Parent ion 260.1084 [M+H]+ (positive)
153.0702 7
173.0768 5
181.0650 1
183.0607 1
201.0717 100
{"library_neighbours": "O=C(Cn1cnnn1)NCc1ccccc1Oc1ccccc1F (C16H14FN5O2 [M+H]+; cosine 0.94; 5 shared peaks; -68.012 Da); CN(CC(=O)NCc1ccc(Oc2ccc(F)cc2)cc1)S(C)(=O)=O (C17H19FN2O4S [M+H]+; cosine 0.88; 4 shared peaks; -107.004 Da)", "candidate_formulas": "C15H14FNO2 (+1.0 ppm), C8H14FN7S (-1.6 ppm), C18H13NO (+5.4 ppm); 18 CHNOPSFCl formulas within 10 ppm", "formula": "C15H14FNO2", "smiles": "CC(=O)NCc1ccccc1Oc1ccccc1F", "instrument": "Bruker timsTOF Pro 2", "collision_energy": "20 eV", "ccs": "158.1"}
